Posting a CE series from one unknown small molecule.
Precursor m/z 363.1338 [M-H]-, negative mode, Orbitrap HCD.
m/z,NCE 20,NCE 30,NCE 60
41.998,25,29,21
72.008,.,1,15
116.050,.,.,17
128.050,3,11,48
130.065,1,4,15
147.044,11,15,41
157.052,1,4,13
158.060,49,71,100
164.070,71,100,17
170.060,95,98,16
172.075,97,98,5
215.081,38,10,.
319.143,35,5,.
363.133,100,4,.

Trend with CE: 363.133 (C21H19N2O4-) dominant early, 158.060 (C10H8NO-) dominant late.
{"fragments": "319.143 C20H19N2O2-, 215.081 C12H11N2O2-, 172.075 C11H10NO-, 170.060 C11H8NO-, 164.070 C9H10NO2-, 158.060 C10H8NO-, 147.044 C9H7O2-, 130.065 C9H8N-", "formula": "C21H20N2O4", "class": "Organic acids and derivatives > Carboxylic acids and derivatives > Amino acids, peptides, and analogues", "name": "EiM08-11072", "smiles": "CC(=O)c1cn(CC(=O)NC(Cc2ccccc2)C(=O)O)c2ccccc12"}
